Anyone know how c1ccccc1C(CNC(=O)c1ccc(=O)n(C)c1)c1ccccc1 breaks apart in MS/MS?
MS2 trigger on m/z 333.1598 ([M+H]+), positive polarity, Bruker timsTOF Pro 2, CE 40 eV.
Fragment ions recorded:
**large (> 30 %)** 109.052
**medium (5–30 %)** 136.040 153.067 166.074 333.160
**small (≤ 5 %)** 137.047 138.055 165.066
Collision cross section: 189.2
